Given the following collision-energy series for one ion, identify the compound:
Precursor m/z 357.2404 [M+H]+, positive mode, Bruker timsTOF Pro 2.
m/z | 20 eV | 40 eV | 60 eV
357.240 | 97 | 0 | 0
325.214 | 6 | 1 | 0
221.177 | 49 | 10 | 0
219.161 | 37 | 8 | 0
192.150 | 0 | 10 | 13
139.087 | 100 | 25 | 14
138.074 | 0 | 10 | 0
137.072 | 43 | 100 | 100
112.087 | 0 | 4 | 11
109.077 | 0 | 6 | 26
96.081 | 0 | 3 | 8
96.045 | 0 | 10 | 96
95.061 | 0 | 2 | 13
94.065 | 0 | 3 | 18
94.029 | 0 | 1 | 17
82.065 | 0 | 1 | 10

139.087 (C7H11N2O+) dominates at low energy and 137.072 (C7H9N2O+) at high energy.
{"formula": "C19H28N6O", "smiles": "COc1ncc(CN2CC(c3nc(C(C)C)n[nH]3)C(C3CC3)C2)c(C)n1"}
